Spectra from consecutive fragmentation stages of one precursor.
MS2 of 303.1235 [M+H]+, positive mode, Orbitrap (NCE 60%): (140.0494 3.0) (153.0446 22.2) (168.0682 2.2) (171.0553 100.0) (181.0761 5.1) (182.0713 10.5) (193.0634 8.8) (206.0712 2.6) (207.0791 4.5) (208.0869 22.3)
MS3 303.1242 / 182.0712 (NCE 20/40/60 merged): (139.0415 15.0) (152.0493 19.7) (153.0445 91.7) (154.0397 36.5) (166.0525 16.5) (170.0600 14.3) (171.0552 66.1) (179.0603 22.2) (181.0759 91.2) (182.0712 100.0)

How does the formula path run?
C18H15N4O+, minus C7H7NO gives C11H8N3+
Predicted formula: C18H14N4O. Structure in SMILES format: N#Cc1cc(N2CC(Oc3ccncc3)C2)nc2ccccc12. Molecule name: 2-[3-(pyridin-4-yloxy)azetidin-1-yl]quinoline-4-carbonitrile.
